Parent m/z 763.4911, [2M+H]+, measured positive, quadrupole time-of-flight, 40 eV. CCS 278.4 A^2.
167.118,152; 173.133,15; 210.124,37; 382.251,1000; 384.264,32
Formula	C23H31N3O2
Fragments	382.251 C23H32N3O2+; 210.124 C10H16N3O2+; 167.118 C9H15N2O+
Smiles	COCCN(Cc1cccnc1)C(=O)NC1CCCc2ccc(C(C)C)cc21
